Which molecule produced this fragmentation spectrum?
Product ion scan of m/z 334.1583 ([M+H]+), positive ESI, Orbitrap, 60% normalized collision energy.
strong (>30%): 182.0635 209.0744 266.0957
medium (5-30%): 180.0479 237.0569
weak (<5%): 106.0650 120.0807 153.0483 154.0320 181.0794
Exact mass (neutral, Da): 333.1511. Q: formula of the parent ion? C17H24N3O2S+. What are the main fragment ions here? 266.0957 C12H16N3O2S+; 237.0569 C10H11N3O2S+. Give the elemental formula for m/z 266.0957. C12H16N3O2S+. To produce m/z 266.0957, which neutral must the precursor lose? C5H8. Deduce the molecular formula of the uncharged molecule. C17H23N3O2S. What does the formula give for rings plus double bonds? 8. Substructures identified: thioether; pyridine; pyrimidine. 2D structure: CCCc1cnc2c(c1SC1CCCC1)c(=O)n(C)c(=O)n2C.
